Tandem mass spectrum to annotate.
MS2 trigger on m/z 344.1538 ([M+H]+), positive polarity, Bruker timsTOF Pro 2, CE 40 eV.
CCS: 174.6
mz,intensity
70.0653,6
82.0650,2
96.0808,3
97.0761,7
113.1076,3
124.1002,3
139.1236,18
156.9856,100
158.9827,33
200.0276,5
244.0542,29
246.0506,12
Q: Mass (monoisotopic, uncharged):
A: 343.1463
Q: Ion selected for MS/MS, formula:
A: C16H24ClFN3O2+
Q: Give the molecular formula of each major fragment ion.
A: 244.0542 C11H12ClFNO2+; 156.9856 C7H3ClFO+; 139.1236 C8H15N2+
Q: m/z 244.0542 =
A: C11H12ClFNO2+
Q: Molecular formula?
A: C16H23ClFN3O2
Q: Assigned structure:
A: CN1CCN(CC(O)CN(C)C(=O)c2cccc(F)c2Cl)CC1
Q: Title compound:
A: 2-chloro-3-fluoro-N-[2-hydroxy-3-(4-methylpiperazin-1-yl)propyl]-N-methylbenzamide
